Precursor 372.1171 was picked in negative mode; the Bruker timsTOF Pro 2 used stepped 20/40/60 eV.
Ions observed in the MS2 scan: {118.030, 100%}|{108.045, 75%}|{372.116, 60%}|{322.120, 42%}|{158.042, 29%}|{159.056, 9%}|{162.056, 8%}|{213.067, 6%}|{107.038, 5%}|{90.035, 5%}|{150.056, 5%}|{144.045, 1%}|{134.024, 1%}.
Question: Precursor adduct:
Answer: [M-H]-
Question: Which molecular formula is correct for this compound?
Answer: C19H17F2N3O3
Question: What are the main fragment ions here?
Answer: 322.120 C18H16N3O3-; 159.056 C9H7N2O-; 158.042 C7H6F2NO-; 118.030 C7H4NO-; 108.045 C6H6NO-
Question: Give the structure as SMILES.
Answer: O=C(CCCc1nc(-c2ccccc2)no1)Nc1ccccc1OC(F)F
Question: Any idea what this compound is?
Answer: N-[2-(difluoromethoxy)phenyl]-4-(3-phenyl-1,2,4-oxadiazol-5-yl)butanamide
